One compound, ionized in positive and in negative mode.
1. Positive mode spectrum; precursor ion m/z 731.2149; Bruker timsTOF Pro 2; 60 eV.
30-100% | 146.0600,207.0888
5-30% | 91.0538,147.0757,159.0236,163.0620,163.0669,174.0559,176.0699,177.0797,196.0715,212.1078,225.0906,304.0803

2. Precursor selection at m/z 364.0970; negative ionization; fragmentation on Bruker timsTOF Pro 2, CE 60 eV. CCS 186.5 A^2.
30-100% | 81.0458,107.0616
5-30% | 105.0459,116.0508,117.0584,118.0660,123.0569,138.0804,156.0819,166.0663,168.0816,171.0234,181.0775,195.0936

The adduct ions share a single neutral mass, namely 365.1038 from 731.2149 as [2M+H]+, 365.1043 from 364.0970 as [M-H]-.
Q: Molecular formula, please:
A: C16H19N3O5S
Q: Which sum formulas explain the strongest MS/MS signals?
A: from the [2M+H]+ precursor, 146.0600 C9H8NO+, 91.0538 C7H7+
Q: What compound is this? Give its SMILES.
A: COCn1nc(C)c(S(=O)(=O)N2CCc3cccc(C(=O)O)c32)c1C
